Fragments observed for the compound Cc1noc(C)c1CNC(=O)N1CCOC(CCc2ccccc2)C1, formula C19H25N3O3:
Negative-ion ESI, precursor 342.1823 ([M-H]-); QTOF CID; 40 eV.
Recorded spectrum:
77.040; 0.054 C6H5-
115.056; 0.234 C9H7-
131.049; 1.000 C9H7O-
133.065; 0.525 C9H9O-
133.072; 0.087
